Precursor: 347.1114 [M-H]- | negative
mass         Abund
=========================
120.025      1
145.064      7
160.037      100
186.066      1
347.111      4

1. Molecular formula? C17H15F3N4O
2. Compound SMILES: Cc1nc2cc(NC(=O)Nc3cccc(C(F)(F)F)c3)ccc2n1C
3. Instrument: Orbitrap ID-X
4. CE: merged NCE 15/20/60
